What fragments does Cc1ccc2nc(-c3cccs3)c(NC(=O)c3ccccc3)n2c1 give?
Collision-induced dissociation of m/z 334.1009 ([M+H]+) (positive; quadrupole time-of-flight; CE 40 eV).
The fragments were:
high (>30%): 105.0337 229.0671
mid (5-30%): 77.0387 93.0573 203.0639
low (<5%): 92.0499 119.0603 122.0063 137.0169 196.0869 197.0947 228.0593 231.0638 334.1014
